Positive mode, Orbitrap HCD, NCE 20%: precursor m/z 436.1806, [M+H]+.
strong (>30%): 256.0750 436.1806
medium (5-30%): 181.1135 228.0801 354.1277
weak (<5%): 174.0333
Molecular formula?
C20H26FN5O3S
Key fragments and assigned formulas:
354.1277 C16H21FN3O3S+, 256.0750 C10H14N3O3S+, 228.0801 C9H14N3O2S+, 181.1135 C10H14FN2+
Substance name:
1-(4-FLUOROPHENYL)-4-{1-[(1-METHYL-1H-IMIDAZOL-4-YL)SULFONYL]PIPERIDINE-4-CARBONYL}PIPERAZINE
Which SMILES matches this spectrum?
Cn1cnc(S(=O)(=O)N2CCC(C(=O)N3CCN(c4ccc(F)cc4)CC3)CC2)c1
